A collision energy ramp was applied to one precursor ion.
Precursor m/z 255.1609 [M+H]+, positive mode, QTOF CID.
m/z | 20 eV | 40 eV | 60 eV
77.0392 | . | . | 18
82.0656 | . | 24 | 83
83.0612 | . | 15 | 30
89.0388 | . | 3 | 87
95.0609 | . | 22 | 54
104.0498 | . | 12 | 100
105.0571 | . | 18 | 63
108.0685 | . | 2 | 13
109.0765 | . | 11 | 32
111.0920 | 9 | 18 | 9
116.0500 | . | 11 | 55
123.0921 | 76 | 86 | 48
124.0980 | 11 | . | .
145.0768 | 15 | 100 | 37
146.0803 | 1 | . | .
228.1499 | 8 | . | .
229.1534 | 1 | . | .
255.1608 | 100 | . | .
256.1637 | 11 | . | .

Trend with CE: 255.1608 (C15H19N4+) dominant early, 104.0498 (C7H6N+) dominant late.
Question: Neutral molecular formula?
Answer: C15H18N4
Question: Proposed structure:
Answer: CCc1nn(C)cc1CNc1ccc(CC#N)cc1
